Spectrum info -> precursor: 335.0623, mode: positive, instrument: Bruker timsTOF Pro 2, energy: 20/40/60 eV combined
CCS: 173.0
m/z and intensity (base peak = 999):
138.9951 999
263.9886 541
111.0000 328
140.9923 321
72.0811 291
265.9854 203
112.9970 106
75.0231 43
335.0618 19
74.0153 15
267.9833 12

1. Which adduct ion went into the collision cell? [M+H]+
2. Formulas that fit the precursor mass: C7H17ClFN6O2PS (+1.9 ppm), C16H15ClN2O2S (+2.2 ppm), C12H15ClN2O7 (-5.3 ppm); 110 CHNOPSFCl formulas within 10 ppm
3. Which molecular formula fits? C16H15ClN2O2S
4. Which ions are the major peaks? 263.9886 C12H7ClNO2S+; 138.9951 C7H4ClO+; 111.0000 C6H4Cl+; 75.0231 C6H3+; 72.0811 C4H10N+
5. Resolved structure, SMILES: O=C(Nc1sccc1C(=O)N1CCCC1)c1ccccc1Cl
